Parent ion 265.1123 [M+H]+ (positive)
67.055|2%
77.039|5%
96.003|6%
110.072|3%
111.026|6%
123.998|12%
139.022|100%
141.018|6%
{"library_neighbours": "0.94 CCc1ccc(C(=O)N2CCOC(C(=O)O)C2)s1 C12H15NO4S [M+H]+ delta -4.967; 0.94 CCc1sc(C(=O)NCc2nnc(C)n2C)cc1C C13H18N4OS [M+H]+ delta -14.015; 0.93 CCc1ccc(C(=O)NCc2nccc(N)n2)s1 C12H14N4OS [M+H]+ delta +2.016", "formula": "C12H16N4OS", "fragments": "139.022 C7H7OS+; 111.026 C6H7S+; 96.003 C5H4S+", "rdbe": "7", "smiles": "CCc1ccc(C(=O)NCc2nncn2CC)s1", "instrument": "Bruker timsTOF Pro 2", "collision_energy": "40 eV", "ccs": "163.3"}
